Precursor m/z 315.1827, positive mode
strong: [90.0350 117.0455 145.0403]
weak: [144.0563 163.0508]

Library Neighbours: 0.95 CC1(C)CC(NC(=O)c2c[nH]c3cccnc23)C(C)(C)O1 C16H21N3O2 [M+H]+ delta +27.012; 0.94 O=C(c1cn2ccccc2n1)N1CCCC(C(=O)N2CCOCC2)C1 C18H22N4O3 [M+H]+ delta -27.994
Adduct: [M+H]+
Neutral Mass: 314.1743
Formula: C17H22N4O2
Precursor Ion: C17H23N4O2+
Rdbe: 9
Groups: amide, pyridine, piperidine, imidazole
Smiles: CCCNC(=O)C1CCCN(C(=O)c2cn3ccccc3n2)C1
Instrument: Bruker timsTOF Pro 2
Collision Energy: 60 eV
Ccs: 176.2
